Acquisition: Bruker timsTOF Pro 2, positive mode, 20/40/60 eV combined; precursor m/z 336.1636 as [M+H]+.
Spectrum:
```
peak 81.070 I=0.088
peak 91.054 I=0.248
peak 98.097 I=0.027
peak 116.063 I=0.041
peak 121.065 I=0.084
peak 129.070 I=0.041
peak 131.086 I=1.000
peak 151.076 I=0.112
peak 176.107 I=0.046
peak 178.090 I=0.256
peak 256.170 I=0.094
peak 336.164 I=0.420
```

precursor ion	C18H26NO3S+
formula	C18H25NO3S
rdbe	7
smiles	C(=O)(NC1CCCC(S(C)(=O)=O)C1)C1CCCc2ccccc21
